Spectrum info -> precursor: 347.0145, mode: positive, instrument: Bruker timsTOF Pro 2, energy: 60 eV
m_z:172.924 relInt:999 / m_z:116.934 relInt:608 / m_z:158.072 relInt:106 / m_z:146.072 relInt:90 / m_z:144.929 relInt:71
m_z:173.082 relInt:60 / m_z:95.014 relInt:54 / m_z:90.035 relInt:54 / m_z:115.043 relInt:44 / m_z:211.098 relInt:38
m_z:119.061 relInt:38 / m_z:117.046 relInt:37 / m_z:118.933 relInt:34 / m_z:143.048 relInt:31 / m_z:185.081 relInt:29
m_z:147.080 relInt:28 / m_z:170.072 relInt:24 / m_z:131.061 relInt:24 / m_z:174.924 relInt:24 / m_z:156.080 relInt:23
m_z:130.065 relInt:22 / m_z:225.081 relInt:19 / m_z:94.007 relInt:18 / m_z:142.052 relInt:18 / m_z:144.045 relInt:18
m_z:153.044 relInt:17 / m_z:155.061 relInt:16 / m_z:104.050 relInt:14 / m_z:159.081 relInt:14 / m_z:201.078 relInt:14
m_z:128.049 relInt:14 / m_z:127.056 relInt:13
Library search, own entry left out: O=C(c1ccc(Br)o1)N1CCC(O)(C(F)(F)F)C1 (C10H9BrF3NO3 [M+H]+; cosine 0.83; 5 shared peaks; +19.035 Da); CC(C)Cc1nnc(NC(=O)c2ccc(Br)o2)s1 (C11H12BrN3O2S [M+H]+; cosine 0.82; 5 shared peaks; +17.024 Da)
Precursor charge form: [M+H]+
Suggest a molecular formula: C14H11BrN4O2
Give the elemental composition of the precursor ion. C14H12BrN4O2+
Major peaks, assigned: 172.924 C5H2BrO2+; 158.072 C9H8N3+; 116.934 C3H2Br+
Product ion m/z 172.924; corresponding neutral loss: C9H10N4
Anyone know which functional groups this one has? amide, benzene ring, furan, aryl bromide
Canonical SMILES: c1(C(=O)Nc2cccc(-c3ncn(C)n3)c2)ccc(Br)o1
